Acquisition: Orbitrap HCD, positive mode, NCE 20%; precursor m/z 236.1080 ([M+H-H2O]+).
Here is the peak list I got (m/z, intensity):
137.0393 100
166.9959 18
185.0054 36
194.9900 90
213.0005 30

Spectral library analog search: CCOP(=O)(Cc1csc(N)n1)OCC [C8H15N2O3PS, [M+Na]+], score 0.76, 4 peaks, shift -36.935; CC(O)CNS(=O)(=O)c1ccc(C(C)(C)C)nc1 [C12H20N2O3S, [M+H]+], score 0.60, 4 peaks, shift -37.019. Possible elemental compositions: C13H16FNO3 (-0.5 ppm), C8H17ClFN5O (+2.9 ppm), C6H16FN7OS (-3.2 ppm), C7H17FN5O2P (+3.6 ppm); 8 CHNOPSFCl formulas within 5 ppm. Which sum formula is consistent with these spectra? C13H16FNO3. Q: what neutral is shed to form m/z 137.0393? C5H9NO. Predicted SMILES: Cc1cc(F)ccc1C(=O)NCC(C)(C)C(=O)O.
